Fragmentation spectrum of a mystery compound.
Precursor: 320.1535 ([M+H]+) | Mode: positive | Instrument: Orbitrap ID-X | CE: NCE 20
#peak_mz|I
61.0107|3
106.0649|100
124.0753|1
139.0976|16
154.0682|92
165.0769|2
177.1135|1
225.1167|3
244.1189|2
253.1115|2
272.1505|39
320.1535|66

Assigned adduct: [M+H]+. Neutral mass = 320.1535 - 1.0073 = 319.1462 Da.
Within 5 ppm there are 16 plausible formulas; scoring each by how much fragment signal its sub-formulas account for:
C15H21N5OS -1.4 ppm, 100%
C15H27ClNO2P -1.8 ppm, 41%
C12H19F2N5O3 +2.0 ppm, 47%
C7H23ClFN9S -2.3 ppm, 54%
C14H25NO5S +2.8 ppm, 75%
m/z 139.0976: C6H11N4+ (C15H21N5OS); unassigned (C14H25NO5S).
Given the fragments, C15H21N5OS is the most plausible formula (-1.4 ppm; RDBE 8).
Candidate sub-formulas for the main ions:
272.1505 C14H18N5O+, loss of methanethiol (CH4S)
225.1167 C10H17N4S+, loss of C5H5NO
154.0682 C8H12NS+, loss of C7H10N4O
139.0976 C6H11N4+, loss of C9H11NOS
106.0649 C7H8N+, loss of C8H14N4OS
Fragment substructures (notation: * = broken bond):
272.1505 *CCC(C(=O)Nc1n[nH]c(C2CCC2)n1)n1cccc1
154.0682 *C(CCSC)n1cccc1
139.0976 *Nc1n[nH]c(C2CCC2)n1
106.0649 *CCC(*)n1cccc1
Spectrum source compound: CSCCC(C(=O)Nc1n[nH]c(C2CCC2)n1)n1cccc1, C15H21N5OS.
